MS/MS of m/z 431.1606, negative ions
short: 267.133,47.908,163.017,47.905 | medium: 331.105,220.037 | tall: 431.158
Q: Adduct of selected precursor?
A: [M-H]-
Q: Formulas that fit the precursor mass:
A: C20H24F4N2O4 (+1.5 ppm), C18H21FN8O4 (+2.1 ppm), C25H30ClFOS (-2.6 ppm), C10H25F5N8O3S (-2.7 ppm), C21H25F5N2S (+4.7 ppm); 91 CHNOPSFCl formulas within 5 ppm
Q: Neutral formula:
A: C20H24F4N2O4
Q: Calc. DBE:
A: 8
Q: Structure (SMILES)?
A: CC(C)(C)OC(=O)N1CCC(C(=O)NCC(=O)c2ccc(F)c(C(F)(F)F)c2)CC1
Q: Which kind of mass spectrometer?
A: Orbitrap ID-X
Q: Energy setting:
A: NCE 20
